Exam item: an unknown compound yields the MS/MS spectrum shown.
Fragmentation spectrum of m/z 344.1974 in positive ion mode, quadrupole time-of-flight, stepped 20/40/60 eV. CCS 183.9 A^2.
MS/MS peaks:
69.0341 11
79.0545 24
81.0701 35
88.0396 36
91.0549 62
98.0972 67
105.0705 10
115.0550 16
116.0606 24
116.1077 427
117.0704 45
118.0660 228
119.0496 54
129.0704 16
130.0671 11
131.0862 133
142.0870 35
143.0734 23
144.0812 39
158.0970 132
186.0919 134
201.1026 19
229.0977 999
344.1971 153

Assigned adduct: [M+H]+. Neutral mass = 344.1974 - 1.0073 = 343.1901 Da.
A 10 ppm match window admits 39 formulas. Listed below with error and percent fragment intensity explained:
C19H25N3O3 +1.5 ppm, 99%
C12H22FN9O2 +6.0 ppm, 93%
C15H21N9O +9.4 ppm, 96%
C19H25N3O3 accounts for m/z 142.0870 as C7H12NO2+, something the runner-up C15H21N9O cannot do.
Best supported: C19H25N3O3, mass error +1.5 ppm, RDBE 9.
Fragment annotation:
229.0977 C13H13N2O2+, loss of C6H13NO
186.0919 C12H12NO+, loss of C7H14N2O2
158.0970 C11H12N+, loss of C8H14N2O3
118.0660 C8H8N+, loss of C11H18N2O3
116.1077 C6H14NO+, loss of C13H12N2O2
Substructures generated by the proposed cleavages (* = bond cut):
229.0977 *C(=O)NCCc1coc(-c2ccc(C)cc2)n1
186.0919 *CCc1coc(-c2ccc(C)cc2)n1
116.1077 *N1CCCC(CO)C1
Confirmed: Cc1ccc(-c2nc(CCNC(=O)N3CCCC(CO)C3)co2)cc1 (C19H25N3O3).
